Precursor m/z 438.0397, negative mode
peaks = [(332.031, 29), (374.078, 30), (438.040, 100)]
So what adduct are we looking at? [M-H]-. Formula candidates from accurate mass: C18H15F2N3O4S2 (-0.5 ppm), C23H10ClN5O3 (-0.5 ppm), C15H14ClN7O5S (+0.9 ppm), C26H11F2NO2S (-2.0 ppm); 158 CHNOPSFCl formulas within 5 ppm. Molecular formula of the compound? C18H15F2N3O4S2. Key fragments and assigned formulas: 374.078 C18H14F2N3O2S-; 332.031 C15H8F2N3O2S-. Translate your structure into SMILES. CC1CC(NC(=O)c2ccc(-c3noc(C(F)F)n3)cc2)c2ccsc2S1(=O)=O. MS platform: Orbitrap ID-X. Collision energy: NCE 20%.
